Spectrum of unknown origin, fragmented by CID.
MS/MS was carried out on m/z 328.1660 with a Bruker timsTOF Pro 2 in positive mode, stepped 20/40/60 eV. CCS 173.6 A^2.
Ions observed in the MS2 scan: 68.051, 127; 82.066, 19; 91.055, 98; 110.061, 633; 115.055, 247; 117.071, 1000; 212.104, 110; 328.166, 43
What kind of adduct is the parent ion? [M+H]+. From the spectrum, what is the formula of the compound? C18H21N3O3. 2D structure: Cc1noc(C)c1CN(C)C(=O)C(=O)NC1CCc2ccccc21. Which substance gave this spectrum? N'-(2,3-dihydro-1H-inden-1-yl)-N-[(3,5-dimethyl-1,2-oxazol-4-yl)methyl]-N-methylethanediamide.
